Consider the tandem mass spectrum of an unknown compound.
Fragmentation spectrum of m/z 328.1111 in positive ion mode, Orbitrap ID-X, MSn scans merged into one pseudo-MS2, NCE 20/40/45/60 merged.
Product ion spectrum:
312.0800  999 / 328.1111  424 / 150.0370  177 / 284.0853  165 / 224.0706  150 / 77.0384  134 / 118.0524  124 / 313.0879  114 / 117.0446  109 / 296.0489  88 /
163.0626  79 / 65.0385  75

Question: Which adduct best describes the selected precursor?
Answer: [M+H]+
Question: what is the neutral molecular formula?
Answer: C17H17N3O2S
Question: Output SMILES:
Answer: COc1ccc(-c2nnc(SC)n2-c2ccccc2)cc1OC
Question: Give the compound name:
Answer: 3-(3,4-dimethoxyphenyl)-5-(methylsulfanyl)-4-phenyl-4H-1,2,4-triazole
